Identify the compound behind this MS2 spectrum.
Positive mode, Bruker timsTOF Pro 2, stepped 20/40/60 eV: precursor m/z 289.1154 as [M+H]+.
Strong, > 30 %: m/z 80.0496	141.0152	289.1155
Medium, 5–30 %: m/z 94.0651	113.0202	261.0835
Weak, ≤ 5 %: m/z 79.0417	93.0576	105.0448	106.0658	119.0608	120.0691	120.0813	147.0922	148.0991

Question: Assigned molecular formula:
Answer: C16H14F2N2O
Question: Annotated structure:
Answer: O=C(c1cc(F)cc(F)c1)N1CCCC1c1ccncc1
